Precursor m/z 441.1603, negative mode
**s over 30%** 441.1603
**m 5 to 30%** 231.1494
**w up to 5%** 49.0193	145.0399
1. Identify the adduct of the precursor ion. [M-H]-
2. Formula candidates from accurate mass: C27H26ClF3 (+0.1 ppm), C22H26N4O4S (+0.2 ppm), C12H30ClF2N6O5P (+0.9 ppm), C15H23F5N8S (-2.4 ppm); 108 CHNOPSFCl formulas within 5 ppm
3. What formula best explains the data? C22H26N4O4S
4. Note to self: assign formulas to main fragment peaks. 231.1494 C14H19N2O-
5. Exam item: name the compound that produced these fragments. 1-{[5-(3-METHYL-1H-PYRAZOL-5-YL)FURAN-2-YL]SULFONYL}-N-[(3-METHYLPHENYL)METHYL]PIPERIDINE-4-CARBOXAMIDE
6. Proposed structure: Cc1cccc(CNC(=O)C2CCN(S(=O)(=O)c3ccc(-c4cc(C)[nH]n4)o3)CC2)c1
7. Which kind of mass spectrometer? Orbitrap ID-X
8. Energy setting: 20% (normalized)
